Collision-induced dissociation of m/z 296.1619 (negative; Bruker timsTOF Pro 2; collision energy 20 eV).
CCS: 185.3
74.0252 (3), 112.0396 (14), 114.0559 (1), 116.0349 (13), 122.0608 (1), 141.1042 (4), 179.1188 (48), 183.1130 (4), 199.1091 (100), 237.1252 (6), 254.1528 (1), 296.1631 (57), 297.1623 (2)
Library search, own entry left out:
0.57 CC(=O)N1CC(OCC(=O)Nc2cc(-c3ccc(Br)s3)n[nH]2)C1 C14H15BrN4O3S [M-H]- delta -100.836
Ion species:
[M-H]-
Give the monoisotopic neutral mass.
297.1689
Candidate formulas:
C14H23N3O4 (+1.1 ppm), C12H28FN3S2 (-5.7 ppm), C14H23F4NO (-8.1 ppm), C12H22F3N3O2 (+9.3 ppm); 18 CHNOPSFCl formulas within 10 ppm
Predicted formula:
C14H23N3O4
Which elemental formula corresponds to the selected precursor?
C14H22N3O4-
Molecular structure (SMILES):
C(=O)(COC1CN(C(C)=O)C1)NC1CCC(=O)NC1(C)C
Name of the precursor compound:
2-[(1-acetylazetidin-3-yl)oxy]-N-(2,2-dimethyl-6-oxopiperidin-3-yl)acetamide
